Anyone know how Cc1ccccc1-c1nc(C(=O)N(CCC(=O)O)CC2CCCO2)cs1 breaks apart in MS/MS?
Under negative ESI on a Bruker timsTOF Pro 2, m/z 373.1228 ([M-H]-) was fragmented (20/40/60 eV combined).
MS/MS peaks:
Big peaks, >30%: 174.0385 [C10H8NS-]	301.1019 [C16H17N2O2S-]	373.1239 [C19H21N2O4S-]
Mid-size peaks, 5-30%: 184.0434
Small peaks, <5%: 116.0507 [C8H6N-]
